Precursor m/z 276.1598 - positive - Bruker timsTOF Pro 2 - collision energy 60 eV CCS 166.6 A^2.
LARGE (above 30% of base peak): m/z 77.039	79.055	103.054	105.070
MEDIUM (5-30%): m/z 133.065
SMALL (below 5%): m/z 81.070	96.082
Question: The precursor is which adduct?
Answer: [M+H]+
Question: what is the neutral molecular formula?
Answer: C16H21NO3
Question: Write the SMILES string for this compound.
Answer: Cc1ccc(C(=O)N2CCC(C(=O)O)C(C)C2)cc1C
